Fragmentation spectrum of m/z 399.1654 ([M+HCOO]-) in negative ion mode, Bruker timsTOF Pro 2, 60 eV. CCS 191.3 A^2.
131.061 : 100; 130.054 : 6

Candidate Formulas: C9H23ClF4N8 (+0.5 ppm), C12H19FN10O2 (-1.3 ppm), C17H21F3N4O (+1.3 ppm), C12H24F2N6O2S (+6.3 ppm); 53 CHNOPSFCl formulas within 10 ppm
Formula: C17H21F3N4O
Precursor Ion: C18H22F3N4O3-
Smiles: C1CC(C(F)(F)F)CN(C(=O)NCCn2c(C)nc3ccccc32)C1
